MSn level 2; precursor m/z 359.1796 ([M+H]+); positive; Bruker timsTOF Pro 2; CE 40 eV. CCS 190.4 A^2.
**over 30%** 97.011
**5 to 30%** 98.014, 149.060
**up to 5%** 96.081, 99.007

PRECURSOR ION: C20H27N2O2S+
FRAGMENTS: 149.060 C9H9O2+, 97.011 C5H5S+
FORMULA: C20H26N2O2S
SMILES: COCc1ccc(C(=O)NCC2CCN(Cc3cccs3)CC2)cc1
